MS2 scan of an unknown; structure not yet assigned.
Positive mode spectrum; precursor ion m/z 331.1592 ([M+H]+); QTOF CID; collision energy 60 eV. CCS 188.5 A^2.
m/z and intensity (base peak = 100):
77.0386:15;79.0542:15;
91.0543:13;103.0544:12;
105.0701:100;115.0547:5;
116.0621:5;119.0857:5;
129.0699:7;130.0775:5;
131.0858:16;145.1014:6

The [M+H]+ assignment implies a neutral mass of 331.1592 - 1.0073 = 330.1519 Da.
formula_candidates=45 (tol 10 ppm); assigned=C17H22N4OS; error=+1.5 ppm; rdbe=9
Fragments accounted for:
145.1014 C11H13+, loss of C6H10N4OS
131.0858 C10H11+, loss of C7H12N4OS
129.0699 C10H9+, loss of C7H14N4OS
116.0621 C9H8+, loss of C8H15N4OS
105.0701 C8H9+, loss of C9H14N4OS
103.0544 C8H7+, loss of C9H16N4OS
91.0543 C7H7+, loss of C10H16N4OS; benzyl/tropylium
79.0542 C6H7+, loss of C11H16N4OS
77.0386 C6H5+, loss of C11H18N4OS; phenyl
Rough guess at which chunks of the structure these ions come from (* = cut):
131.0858 *C(*)CCc1ccc(C)cc1
129.0699 *C(*)CCc1ccc(C)cc1
105.0701 *Cc1ccc(C)cc1
103.0544 *Cc1ccc(C)cc1
Conclusion: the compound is Cc1ccc(CCC2CCN(C(=O)Nc3nncs3)CC2)cc1, formula C17H22N4OS.
